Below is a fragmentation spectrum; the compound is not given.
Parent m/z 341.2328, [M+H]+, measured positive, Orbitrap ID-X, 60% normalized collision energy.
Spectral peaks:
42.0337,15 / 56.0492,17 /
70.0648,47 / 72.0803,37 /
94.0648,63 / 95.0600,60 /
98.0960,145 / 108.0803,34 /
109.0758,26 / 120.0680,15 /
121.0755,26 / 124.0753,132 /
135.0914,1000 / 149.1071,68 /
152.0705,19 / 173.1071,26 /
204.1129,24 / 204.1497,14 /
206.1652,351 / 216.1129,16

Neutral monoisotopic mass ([M+H]+): 341.2328 - 1.0073 = 340.2255 Da
A 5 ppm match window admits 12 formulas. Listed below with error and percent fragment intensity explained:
C10H26F2N10O -1.1 ppm, 33%
C13H25FN10 +2.2 ppm, 91%
C20H28N4O -2.3 ppm, 99%
The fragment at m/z 124.0753 argues against C13H25FN10, since only C20H28N4O gives a fit, namely C7H10NO+.
Top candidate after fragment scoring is C20H28N4O at -2.3 ppm with RDBE 9.
The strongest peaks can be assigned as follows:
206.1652 C12H20N3+, loss of C8H9NO
149.1071 C9H13N2+, loss of C11H16N2O
135.0914 C8H11N2+, loss of C12H18N2O
124.0753 C7H10NO+, loss of C13H19N3
98.0960 C6H12N+, loss of C14H17N3O
Here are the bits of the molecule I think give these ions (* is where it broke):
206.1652 *C(CC)N1CCC(c2ccn(C)n2)CC1
149.1071 *CCC(CC*)c1ccn(C)n1
Hence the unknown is CCC(C(=O)Nc1ccc(C)cc1)N1CCC(c2ccn(C)n2)CC1, corresponding to C20H28N4O.
